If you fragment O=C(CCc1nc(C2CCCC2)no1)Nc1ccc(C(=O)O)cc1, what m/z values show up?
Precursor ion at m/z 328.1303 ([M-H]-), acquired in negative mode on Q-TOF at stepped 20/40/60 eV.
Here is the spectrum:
92.0510 0.55 (C6H6N-),
136.0403 0.16 (C7H6NO2-),
146.0615 0.47 (C9H8NO-),
147.0452 0.30 (C9H7O2-),
190.0512 0.91 (C10H8NO3-),
215.0464 0.10,
233.0566 0.20,
328.1312 1.00 (C17H18N3O4-)
CCS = 189.0
